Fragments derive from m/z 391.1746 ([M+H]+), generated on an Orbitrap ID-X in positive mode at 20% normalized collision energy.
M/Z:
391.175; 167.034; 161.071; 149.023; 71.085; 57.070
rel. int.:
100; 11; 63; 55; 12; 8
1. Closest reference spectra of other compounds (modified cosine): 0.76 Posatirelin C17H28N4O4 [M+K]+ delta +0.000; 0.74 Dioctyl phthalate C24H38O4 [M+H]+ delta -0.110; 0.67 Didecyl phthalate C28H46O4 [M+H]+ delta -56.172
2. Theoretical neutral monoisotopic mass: 390.1667
3. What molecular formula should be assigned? C20H21F3N4O
4. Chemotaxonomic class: Organoheterocyclic compounds > Diazinanes > Piperazines
5. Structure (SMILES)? c1ccc2c(c1)[nH]c(=O)n2CCN1CCN(c2cccc(C(F)(F)F)c2)CC1
6. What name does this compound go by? Flibanserin
